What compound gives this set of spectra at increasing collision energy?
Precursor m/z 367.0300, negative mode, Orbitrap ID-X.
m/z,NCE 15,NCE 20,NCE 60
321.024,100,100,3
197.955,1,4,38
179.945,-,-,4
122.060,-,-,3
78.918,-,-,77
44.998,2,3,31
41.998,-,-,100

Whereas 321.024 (C14H14BrN2O2-) is the most intense fragment under gentle conditions, 41.998 (CNO-) prevails under harsh ones.
Name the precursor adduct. [M+HCOO]-. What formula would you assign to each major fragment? 321.024 C14H14BrN2O2-, 78.918 Br-, 41.998 CNO-. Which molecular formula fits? C14H15BrN2O2. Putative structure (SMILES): O=C(NC1CC(=O)N(C2CC2)C1)c1ccc(Br)cc1.
